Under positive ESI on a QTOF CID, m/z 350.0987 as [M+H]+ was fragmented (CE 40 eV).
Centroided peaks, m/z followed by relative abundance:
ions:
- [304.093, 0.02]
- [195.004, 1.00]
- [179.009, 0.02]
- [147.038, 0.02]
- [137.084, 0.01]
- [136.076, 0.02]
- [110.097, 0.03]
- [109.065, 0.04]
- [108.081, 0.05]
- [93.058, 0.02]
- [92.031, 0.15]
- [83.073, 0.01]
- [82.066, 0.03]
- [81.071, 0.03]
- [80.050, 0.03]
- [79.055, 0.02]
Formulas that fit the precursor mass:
C13H17F2N3O4S (+1.8 ppm), C14H13F2N7S (-2.0 ppm), C17H20NO3PS (+3.6 ppm), C11H17ClFN7OS (+7.6 ppm), C9H13F2N9O2S (+9.5 ppm); 97 CHNOPSFCl formulas within 10 ppm
Which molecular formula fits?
C13H17F2N3O4S
Identify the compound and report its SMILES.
O=C(O)C1CC12CCN(S(=O)(=O)c1cnn(CC(F)F)c1)CC2
What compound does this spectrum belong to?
6-{[1-(2,2-difluoroethyl)-1H-pyrazol-4-yl]sulfonyl}-6-azaspiro[2.5]octane-1-carboxylic acid
